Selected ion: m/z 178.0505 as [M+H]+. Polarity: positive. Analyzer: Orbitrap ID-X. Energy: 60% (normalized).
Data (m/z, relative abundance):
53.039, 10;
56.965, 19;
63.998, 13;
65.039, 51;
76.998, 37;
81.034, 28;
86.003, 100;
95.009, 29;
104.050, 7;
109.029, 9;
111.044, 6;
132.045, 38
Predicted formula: C9H7NO3
Substructures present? carboxylic acid; benzene ring
Proposed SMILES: Cc1nc2cc(C(=O)O)ccc2o1
